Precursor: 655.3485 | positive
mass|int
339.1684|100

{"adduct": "[2M+Na]+", "formula": "C18H24N2O3", "precursor_ion": "C36H48N4NaO6+", "fragments": "339.1684 C18H24N2NaO3+", "instrument": "Bruker timsTOF Pro 2", "collision_energy": "20 eV", "ccs": "257.9"}
